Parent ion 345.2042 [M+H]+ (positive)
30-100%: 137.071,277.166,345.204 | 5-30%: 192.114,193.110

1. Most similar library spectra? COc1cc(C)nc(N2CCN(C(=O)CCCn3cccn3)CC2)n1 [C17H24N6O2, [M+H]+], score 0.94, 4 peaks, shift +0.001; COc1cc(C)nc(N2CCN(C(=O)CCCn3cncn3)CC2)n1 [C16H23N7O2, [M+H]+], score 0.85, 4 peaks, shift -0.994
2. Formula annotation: C17H24N6O2
3. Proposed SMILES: c1(OCC)ccnc(N2CCN(C(=O)CCCn3cccn3)CC2)n1
4. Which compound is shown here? 1-[4-(4-ethoxypyrimidin-2-yl)piperazin-1-yl]-4-(1H-pyrazol-1-yl)butan-1-one
5. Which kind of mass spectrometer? Bruker timsTOF Pro 2
6. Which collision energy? 20 eV
7. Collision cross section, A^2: 178.4
